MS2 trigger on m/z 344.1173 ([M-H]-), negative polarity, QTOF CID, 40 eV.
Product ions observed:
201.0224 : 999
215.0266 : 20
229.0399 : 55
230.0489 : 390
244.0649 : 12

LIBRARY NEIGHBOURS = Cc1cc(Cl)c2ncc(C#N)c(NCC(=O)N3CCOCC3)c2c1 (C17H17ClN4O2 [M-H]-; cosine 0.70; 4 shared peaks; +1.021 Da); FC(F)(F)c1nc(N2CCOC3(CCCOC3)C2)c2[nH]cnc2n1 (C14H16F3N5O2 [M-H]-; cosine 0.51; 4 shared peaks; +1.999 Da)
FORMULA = C18H20ClN3O2
PRECURSOR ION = C18H19ClN3O2-
FRAGMENTS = 230.0489 C12H9ClN3-, 201.0224 C11H6ClN2-
RDBE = 10
SMILES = Cc1cc(Cl)c2ncc(C#N)c(N(C)CC3(O)CCOCC3)c2c1
